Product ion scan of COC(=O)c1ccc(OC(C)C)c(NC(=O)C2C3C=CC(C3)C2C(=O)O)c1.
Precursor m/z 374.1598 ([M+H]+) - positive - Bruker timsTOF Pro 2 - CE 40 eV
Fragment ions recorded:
81.070, 0.030 = C6H9+
99.008, 0.207 = C4H3O3+
107.050, 0.038 = C7H7O+
108.042, 0.083
136.040, 0.903 = C7H6NO2+
161.045, 0.058
165.053, 0.091 = C9H9O3+
167.056, 0.046
168.066, 1.000 = C8H10NO3+
172.034, 0.031
202.050, 0.055 = C11H8NO3+
210.116, 0.048
216.029, 0.653 = C11H6NO4+
230.036, 0.049
230.043, 0.089 = C12H8NO4+
283.079, 0.031
CCS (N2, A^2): 191.7
